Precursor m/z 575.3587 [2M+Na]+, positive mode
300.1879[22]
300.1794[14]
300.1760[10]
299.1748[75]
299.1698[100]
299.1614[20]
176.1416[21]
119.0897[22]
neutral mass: 276.1838
formula: C16H24N2O2
fragments: 176.1416 C10H19NNa+
smiles: O=C(NCc1ccoc1)N(CC1CC1)C1CCCCC1
instrument: Bruker timsTOF Pro 2
collision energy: 60 eV
ccs: 242.7
